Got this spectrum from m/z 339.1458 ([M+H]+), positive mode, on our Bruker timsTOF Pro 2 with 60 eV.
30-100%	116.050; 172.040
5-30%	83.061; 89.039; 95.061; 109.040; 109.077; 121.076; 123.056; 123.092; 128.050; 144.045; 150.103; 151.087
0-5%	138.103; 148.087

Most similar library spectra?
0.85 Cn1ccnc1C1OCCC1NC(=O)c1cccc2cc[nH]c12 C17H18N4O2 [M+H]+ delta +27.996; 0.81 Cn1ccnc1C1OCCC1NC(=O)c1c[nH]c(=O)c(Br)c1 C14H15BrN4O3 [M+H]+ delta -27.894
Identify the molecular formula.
C18H18N4O3
What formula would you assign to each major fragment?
172.040 C10H6NO2+; 128.050 C9H6N+; 116.050 C8H6N+
Compound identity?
N-[(2S,3S)-2-(1-methyl-1H-imidazol-2-yl)oxolan-3-yl]-2-oxo-1,2-dihydroquinoline-3-carboxamide
Output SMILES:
Cn1ccnc1C1OCCC1NC(=O)c1cc2ccccc2[nH]c1=O
